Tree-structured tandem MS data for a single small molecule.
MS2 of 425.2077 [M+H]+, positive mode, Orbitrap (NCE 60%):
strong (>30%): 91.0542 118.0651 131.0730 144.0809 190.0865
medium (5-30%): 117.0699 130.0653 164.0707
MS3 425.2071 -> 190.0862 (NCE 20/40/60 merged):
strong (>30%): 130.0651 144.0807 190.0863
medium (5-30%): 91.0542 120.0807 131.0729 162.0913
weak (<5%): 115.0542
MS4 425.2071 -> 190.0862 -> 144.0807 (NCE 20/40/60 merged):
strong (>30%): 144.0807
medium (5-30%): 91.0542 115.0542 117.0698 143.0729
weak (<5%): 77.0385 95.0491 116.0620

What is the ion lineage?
C24H29N2O5+ -(C13H17NO3)-> C11H12NO2+ -(CH2O2)-> C10H10N+
1. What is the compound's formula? C24H28N2O5
2. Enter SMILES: CCOC(=O)C(CCc1ccccc1)NC1CCc2ccccc2N(CC(=O)O)C1=O
3. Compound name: benazepril
